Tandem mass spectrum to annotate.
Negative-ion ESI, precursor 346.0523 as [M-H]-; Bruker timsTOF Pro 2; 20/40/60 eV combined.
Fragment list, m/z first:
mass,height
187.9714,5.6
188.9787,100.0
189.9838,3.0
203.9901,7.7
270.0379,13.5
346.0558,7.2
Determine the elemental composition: C14H18ClNO5S. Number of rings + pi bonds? 6. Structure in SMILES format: COCC1(C(=O)O)CCCN1S(=O)(=O)c1ccc(C)cc1Cl.
